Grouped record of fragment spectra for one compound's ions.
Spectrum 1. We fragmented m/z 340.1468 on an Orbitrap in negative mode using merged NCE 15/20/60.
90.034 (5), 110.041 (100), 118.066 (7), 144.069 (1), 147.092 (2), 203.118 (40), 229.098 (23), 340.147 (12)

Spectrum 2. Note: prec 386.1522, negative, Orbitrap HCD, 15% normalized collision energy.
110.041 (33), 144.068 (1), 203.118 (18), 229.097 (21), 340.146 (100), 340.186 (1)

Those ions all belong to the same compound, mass 341.1541 from 340.1468 as [M-H]-, 341.1540 from 386.1522 as [M+HCOO]-.
1. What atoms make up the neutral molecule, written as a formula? C19H20FN3O2
2. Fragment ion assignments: from the [M+HCOO]- precursor, 340.146 C19H19FN3O2-; 229.097 C13H13N2O2-; 203.118 C12H15N2O-; 110.041 C6H5FN-
3. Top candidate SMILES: CCC(=O)N1CCc2ccc(NC(=O)Nc3ccccc3F)cc2C1
